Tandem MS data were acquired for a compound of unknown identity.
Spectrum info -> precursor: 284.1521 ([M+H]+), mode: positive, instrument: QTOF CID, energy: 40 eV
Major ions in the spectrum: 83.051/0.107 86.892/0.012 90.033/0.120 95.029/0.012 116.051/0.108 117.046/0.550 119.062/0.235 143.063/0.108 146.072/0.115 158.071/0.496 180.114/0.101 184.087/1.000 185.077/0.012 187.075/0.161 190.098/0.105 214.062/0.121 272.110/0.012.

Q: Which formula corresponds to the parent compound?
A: C15H17N5O
Q: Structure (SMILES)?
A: N1(c2ccc(C#N)c(C)n2)CC(OC)CC1c1ncc[nH]1
